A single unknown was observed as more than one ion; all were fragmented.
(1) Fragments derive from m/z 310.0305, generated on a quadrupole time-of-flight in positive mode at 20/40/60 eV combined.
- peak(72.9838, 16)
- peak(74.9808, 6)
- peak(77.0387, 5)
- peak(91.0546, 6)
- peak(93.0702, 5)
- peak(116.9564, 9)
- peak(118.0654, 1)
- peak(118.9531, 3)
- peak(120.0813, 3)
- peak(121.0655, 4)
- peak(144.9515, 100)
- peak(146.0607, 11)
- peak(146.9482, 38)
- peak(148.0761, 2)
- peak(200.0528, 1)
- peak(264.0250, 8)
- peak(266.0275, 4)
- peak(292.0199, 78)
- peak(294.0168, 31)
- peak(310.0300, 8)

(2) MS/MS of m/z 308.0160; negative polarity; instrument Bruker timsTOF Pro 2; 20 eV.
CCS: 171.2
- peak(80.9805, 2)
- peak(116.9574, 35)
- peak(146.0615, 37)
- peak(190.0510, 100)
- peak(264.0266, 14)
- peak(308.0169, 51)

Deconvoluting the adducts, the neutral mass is 309.0232 from 310.0305 as [M+H]+, 309.0233 from 308.0160 as [M-H]-.
Identify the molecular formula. C14H12ClNO3S
Fragmentation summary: from the [M-H]- precursor, 264.0266 C13H11ClNOS-; 190.0510 C10H8NO3-; 146.0615 C9H8NO-; 116.9574 C4H2ClS-
SMILES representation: Cc1cc(NC(=O)c2ccc(Cl)s2)cc(C(=O)O)c1C
